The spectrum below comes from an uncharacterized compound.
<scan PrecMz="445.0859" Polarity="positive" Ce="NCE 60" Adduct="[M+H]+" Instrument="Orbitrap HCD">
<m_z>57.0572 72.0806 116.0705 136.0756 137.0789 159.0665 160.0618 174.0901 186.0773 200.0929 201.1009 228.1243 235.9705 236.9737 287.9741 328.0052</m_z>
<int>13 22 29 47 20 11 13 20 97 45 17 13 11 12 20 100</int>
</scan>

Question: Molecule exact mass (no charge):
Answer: 444.0771
Question: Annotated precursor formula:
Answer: C15H22IN6O2+
Question: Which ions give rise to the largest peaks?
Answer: 72.0806 C4H10N+; 57.0572 C3H7N+
Question: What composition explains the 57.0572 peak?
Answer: C3H7N+
Question: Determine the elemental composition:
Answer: C15H21IN6O2
Question: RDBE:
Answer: 8
Question: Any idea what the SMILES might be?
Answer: COC(=O)NC(C)CNc1nccc(-c2cn(C(C)C)nc2I)n1
